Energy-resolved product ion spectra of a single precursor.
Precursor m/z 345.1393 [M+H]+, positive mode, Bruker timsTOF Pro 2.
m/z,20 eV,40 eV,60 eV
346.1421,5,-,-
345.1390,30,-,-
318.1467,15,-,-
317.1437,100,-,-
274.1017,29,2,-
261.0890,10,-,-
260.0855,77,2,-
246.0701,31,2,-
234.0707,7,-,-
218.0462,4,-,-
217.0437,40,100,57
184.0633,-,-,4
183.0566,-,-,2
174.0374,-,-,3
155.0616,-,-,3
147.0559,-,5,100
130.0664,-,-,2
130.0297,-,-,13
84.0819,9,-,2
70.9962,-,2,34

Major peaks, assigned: 317.1437 C16H21N4OS+, 274.1017 C14H16N3OS+, 260.0855 C13H14N3OS+, 246.0701 C12H12N3OS+, 217.0437 C11H9N2OS+
Which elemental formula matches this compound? C17H20N4O2S
Structure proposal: CC1C(=O)NCCCN1Cc1csc(-c2ccc(C(N)=O)cc2)n1
